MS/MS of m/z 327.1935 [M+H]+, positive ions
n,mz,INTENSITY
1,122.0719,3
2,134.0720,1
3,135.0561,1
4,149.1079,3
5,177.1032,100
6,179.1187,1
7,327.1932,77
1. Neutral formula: C17H22N6O
2. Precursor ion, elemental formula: C17H23N6O+
3. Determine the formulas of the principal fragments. 177.1032 C10H13N2O+, 122.0719 C6H8N3+
4. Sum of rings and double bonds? 10
5. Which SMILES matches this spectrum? CCCn1ncc(C(=O)N2CCc3nc(N)ncc3C2)c1C1CC1
6. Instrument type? Bruker timsTOF Pro 2
7. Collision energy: 20 eV
8. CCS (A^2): 182.1
